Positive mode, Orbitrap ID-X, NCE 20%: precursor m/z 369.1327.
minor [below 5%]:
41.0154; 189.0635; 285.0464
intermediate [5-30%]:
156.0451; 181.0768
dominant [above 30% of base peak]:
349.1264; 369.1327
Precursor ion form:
[M+H]+
What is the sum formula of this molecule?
C17H16F4N4O
SMILES:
Cc1cnc(C(=O)N2CCN(c3ccc(C(F)(F)F)cn3)CC2)c(F)c1
